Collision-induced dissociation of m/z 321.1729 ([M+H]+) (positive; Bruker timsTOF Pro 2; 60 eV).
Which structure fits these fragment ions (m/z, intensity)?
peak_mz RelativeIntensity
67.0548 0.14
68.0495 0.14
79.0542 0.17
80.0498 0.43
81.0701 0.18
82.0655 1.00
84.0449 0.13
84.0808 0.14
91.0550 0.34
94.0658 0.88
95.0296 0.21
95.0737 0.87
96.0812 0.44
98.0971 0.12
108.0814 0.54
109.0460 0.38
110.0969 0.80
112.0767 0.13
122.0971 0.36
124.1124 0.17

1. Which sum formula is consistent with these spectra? C16H21FN4O2
2. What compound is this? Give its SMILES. OC1(Cn2ccnn2)CCCN(CCOc2ccccc2F)C1
